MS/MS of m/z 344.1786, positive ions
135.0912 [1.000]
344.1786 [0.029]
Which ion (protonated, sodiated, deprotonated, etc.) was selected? [M+H]+. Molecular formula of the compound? C19H25N3OS. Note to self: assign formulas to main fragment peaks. 135.0912 C8H11N2+. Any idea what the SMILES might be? Cn1nc(CN(C(=O)Cc2cccs2)C2CCCC2)c2c1CCC2. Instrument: Orbitrap ID-X. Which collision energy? 30% (normalized).
